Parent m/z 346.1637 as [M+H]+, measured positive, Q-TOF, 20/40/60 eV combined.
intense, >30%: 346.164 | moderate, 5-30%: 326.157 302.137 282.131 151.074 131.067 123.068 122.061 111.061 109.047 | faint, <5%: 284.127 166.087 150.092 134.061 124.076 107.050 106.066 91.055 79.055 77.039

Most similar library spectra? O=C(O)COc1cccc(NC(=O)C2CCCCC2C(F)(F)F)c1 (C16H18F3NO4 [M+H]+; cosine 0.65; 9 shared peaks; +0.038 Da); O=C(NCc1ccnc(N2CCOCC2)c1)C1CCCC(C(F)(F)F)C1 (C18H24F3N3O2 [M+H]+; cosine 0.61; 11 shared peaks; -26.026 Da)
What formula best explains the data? C17H22F3NO3
MS2 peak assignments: 326.157 C17H22F2NO3+, 302.137 C15H19F3NO2+, 284.127 C15H17F3NO+, 151.074 C7H10F3+, 131.067 C7H9F2+, 124.076 C7H10NO+, 123.068 C7H9NO+, 106.066 C7H8N+
Structure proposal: Cc1cc(NC(=O)C2CCCCC2C(F)(F)F)ccc1OCCO
